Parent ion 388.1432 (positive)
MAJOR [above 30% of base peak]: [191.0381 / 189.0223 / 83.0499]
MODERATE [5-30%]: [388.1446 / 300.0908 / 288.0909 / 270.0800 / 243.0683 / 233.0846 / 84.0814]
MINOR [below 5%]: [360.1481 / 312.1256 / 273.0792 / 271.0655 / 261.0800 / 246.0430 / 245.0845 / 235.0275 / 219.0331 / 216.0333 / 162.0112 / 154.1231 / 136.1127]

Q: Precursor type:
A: [M+H]+
Q: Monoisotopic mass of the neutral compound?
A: 387.1350
Q: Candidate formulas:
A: C20H22ClN3O3 (+2.5 ppm), C18H19ClFN7 (-3.9 ppm), C17H26Cl2F3NO (+4.1 ppm), C10H22FN7O6S (+5.9 ppm); 110 CHNOPSFCl formulas within 10 ppm
Q: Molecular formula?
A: C20H22ClN3O3
Q: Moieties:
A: amide, benzene ring, morpholine, pyrimidine, aryl chloride
Q: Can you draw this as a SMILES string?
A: CC1(C)CN(C(=O)c2ccnc(-c3ccc(Cl)cc3)n2)CC2(CCOC2)O1
Q: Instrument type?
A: Bruker timsTOF Pro 2
Q: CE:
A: 40 eV
Q: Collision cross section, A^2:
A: 192.8
